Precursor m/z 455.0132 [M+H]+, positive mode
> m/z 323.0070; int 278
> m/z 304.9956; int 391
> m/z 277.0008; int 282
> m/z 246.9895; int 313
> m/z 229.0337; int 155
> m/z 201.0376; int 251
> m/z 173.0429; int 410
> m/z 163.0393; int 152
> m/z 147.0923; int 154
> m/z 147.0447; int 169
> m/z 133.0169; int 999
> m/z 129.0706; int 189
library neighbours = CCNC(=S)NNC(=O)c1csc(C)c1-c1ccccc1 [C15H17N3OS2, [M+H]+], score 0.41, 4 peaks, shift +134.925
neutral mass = 454.0060
formula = C18H15ClN2O6S2
smiles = Cc1cc2c(cc1CC(=O)c1sccc1S(=O)(=O)Nc1onc(C)c1Cl)OCO2
name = Sitaxsentan
instrument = Orbitrap ID-X
collision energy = merged NCE 15/20/60
